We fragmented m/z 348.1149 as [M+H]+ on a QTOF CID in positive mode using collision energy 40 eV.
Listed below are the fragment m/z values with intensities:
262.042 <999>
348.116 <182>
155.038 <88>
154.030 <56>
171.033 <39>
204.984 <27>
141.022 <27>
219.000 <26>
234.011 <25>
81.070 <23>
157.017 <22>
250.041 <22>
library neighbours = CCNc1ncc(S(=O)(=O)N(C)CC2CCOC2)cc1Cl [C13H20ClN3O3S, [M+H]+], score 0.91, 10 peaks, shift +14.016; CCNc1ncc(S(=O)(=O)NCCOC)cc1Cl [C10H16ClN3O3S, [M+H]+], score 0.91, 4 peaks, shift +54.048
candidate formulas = C15H17F4N3S (-0.9 ppm), C14H22ClN3O3S (+1.7 ppm), C9H22FN5O4S2 (-6.1 ppm), C8H20F2N7O2PS (-8.2 ppm); 85 CHNOPSFCl formulas within 10 ppm
formula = C14H22ClN3O3S
fragments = 262.042 C9H13ClN3O2S+, 155.038 C7H8ClN2+
smiles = CCNc1ncc(S(=O)(=O)N(C)CC2CCCOC2)cc1Cl
name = 5-chloro-6-(ethylamino)-N-methyl-N-[(oxan-3-yl)methyl]pyridine-3-sulfonamide
